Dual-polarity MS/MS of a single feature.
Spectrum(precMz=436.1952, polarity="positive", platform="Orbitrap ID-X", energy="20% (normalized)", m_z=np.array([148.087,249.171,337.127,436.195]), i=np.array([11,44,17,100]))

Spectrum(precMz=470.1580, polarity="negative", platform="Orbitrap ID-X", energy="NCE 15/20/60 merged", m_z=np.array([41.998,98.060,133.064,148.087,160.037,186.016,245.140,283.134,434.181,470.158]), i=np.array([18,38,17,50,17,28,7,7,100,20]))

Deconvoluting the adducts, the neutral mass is 435.1879 from 436.1952 as [M+H]+, 435.1886 from 470.1580 as [M+Cl]-.
formula: C21H24F3N5O2
fragments: from the [M+H]+ precursor, 337.127 C16H16F3N4O+; 249.171 C13H21N4O+; 148.087 C8H10N3+
smiles: Cn1c(CNC(=O)C2CCC2)nc2c1CN(C(=O)Nc1ccc(C(F)(F)F)cc1)CC2
